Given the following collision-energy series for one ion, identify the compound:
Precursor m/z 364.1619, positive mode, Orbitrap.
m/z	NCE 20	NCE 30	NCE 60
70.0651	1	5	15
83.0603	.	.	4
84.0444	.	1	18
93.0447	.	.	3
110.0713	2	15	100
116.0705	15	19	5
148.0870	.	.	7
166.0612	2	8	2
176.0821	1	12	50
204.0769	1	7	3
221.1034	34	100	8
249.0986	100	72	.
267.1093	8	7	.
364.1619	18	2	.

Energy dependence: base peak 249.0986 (C11H13N4O3+) at low CE -> 110.0713 (C5H8N3+) at high CE.
ADDUCT	[M+H]+
FRAGMENTS	249.0986 C11H13N4O3+; 221.1034 C10H13N4O2+; 176.0821 C9H10N3O+; 116.0705 C5H10NO2+; 110.0713 C5H8N3+; 84.0444 C4H6NO+; 70.0651 C4H8N+
FORMULA	C16H21N5O5
CLASS	Organic Polymers / Polypeptides
SMILES	O=C1CCC(C(=O)NC(Cc2cnc[nH]2)C(=O)N2CCCC2C(=O)O)N1
NAME	Pglu-his-pro
